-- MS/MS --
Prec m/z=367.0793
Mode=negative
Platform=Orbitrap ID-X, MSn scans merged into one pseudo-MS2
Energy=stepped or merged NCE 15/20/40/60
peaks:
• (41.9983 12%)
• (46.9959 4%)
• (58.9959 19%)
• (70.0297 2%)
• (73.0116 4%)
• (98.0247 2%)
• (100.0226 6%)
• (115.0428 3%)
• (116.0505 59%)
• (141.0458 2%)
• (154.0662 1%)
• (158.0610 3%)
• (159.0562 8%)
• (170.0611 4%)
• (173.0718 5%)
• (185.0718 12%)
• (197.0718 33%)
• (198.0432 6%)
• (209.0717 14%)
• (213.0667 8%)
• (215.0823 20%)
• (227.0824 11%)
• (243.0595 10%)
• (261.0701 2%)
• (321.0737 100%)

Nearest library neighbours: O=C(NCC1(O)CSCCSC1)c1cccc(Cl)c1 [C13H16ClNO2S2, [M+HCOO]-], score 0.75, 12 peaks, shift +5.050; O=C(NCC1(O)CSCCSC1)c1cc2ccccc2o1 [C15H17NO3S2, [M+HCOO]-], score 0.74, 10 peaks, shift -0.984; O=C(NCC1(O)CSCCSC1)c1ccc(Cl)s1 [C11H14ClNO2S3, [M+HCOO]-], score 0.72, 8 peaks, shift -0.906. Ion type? [M+HCOO]-. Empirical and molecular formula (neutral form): C15H18N2O2S2. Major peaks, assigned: 321.0737 C15H17N2O2S2-; 215.0823 C12H11N2O2-; 197.0718 C12H9N2O-; 116.0505 C8H6N-; 58.9959 C2H3S-. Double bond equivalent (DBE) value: 8. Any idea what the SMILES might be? O=C(NCC1(O)CSCCSC1)c1cc2ccccc2[nH]1.
